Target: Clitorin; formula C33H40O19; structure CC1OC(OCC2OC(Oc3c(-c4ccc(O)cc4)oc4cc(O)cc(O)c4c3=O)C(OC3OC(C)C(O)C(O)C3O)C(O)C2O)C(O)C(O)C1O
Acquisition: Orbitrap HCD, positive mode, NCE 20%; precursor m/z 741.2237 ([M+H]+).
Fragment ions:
71.0488 2.3 <C4H7O+>
85.0280 7.1 <C4H5O2+>
129.0543 8.0 <C6H9O3+>
147.0650 3.9 <C6H11O4+>
239.0915 2.2
287.0553 100.0 <C15H11O6+>
449.1085 4.3 <C21H21O11+>
